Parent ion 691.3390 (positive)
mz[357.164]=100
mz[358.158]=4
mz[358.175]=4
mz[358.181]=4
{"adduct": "[2M+Na]+", "formula": "C15H22N6O3", "precursor_ion": "C30H44N12NaO6+", "smiles": "COC1CC(c2nc(C)no2)N(C(=O)Nc2ccnn2C(C)C)C1", "instrument": "Bruker timsTOF Pro 2", "collision_energy": "20/40/60 eV combined", "ccs": "256.0"}
